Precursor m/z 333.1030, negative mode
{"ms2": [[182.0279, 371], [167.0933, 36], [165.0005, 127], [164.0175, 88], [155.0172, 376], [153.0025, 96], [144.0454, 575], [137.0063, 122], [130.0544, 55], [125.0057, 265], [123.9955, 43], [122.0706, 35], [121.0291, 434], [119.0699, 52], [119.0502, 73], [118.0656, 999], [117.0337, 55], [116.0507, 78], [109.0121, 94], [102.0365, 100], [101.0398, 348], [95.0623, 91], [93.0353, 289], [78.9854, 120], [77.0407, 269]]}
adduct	[M-H]-
formula	C15H18N4O3S
smiles	Cc1c(CNC(=O)NC2CS(=O)(=O)c3ccccc32)cnn1C
instrument	Bruker timsTOF Pro 2
collision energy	40 eV
ccs	180.1
